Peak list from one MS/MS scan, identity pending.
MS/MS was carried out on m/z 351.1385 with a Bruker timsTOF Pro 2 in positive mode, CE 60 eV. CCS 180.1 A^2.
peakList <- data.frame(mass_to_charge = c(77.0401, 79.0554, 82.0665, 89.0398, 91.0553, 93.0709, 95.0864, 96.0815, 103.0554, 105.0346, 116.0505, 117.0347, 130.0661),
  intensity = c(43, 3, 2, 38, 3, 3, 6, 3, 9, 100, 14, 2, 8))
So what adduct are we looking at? [M+H]+. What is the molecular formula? C17H22N2O4S. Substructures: sulfonamide; benzene ring. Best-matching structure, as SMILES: Cc1nc(S(=O)(=O)NCC2CCOC(C)C2)c(-c2ccccc2)o1. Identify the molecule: 2-methyl-N-[(2-methyloxan-4-yl)methyl]-5-phenyl-1,3-oxazole-4-sulfonamide.
